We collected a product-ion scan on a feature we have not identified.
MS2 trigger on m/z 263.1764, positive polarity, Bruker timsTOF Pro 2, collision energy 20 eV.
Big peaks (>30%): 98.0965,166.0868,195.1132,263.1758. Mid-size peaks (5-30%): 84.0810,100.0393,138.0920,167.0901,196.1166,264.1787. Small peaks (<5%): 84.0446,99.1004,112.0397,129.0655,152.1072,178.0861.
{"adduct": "[M+H]+", "precursor_ion": "C15H23N2O2+", "formula": "C15H22N2O2", "groups": "amide; lactam", "smiles": "O=C(C1CC(=O)N(C2CCCC2)C1)N1CC2(CC2)C1"}
